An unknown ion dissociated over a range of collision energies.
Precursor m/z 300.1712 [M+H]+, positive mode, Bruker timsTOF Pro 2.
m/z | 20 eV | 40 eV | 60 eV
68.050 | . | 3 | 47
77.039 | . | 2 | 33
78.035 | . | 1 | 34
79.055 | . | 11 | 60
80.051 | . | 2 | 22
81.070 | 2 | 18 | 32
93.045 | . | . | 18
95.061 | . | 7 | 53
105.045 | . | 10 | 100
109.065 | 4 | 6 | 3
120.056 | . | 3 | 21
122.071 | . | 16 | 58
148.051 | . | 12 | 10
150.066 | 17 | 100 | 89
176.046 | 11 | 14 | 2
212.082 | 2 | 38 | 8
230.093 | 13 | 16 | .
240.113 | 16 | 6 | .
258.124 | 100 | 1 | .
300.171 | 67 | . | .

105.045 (C6H5N2+) becomes the base peak at high energy, while 258.124 (C14H16N3O2+) holds that role at low energy.
1. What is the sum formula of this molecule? C17H21N3O2
2. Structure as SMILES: O=C(Nc1cc(-c2ccco2)nn1C(C)C)C1CC12CCC2
3. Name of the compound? N-[3-(furan-2-yl)-1-(propan-2-yl)-1H-pyrazol-5-yl]spiro[2.3]hexane-1-carboxamide
